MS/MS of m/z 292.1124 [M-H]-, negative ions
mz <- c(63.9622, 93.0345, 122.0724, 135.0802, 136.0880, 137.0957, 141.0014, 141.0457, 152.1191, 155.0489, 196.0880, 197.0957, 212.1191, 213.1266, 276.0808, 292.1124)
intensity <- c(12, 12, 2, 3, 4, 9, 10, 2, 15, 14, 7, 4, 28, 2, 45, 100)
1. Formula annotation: C14H19N3O2S
2. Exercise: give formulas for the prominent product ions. 276.0808 C13H14N3O2S-; 152.1191 C8H14N3-; 63.9622 O2S-
3. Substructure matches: sulfonamide, benzene ring, pyrazole
4. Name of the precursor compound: N-(3-tert-butyl-1-methyl-1H-pyrazol-5-yl)benzenesulfonamide
5. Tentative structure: Cn1nc(C(C)(C)C)cc1NS(=O)(=O)c1ccccc1
6. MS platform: Orbitrap ID-X, MSn scans merged into one pseudo-MS2
7. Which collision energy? NCE 20/40/60 merged
